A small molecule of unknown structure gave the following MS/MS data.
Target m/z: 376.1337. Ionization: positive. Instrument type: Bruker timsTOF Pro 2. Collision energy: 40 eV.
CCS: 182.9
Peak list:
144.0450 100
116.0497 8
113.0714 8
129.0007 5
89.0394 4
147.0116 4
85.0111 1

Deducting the [M+H]+ adduct from the precursor gives 376.1337 - 1.0073 = 375.1264 Da.
formula_candidates=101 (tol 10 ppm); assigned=C18H21N3O4S; error=+3.1 ppm; rdbe=10
Fragment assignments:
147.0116 C5H7O3S+, loss of C13H15N3O
144.0450 C9H6NO+, loss of C9H16N2O3S
129.0007 C5H5O2S+, loss of C13H17N3O2
116.0497 C8H6N+, loss of C10H16N2O4S
113.0714 C5H9N2O+, loss of C13H13NO3S
Candidate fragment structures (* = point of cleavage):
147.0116 *C(=O)C1CCS(=O)(=O)C1
144.0450 *C(=O)c1cc2ccccc2[nH]1
116.0497 *c1cc2ccccc2[nH]1
Note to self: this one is O=C(c1cc2ccccc2[nH]1)N1CCN(C(=O)C2CCS(=O)(=O)C2)CC1, C18H21N3O4S.
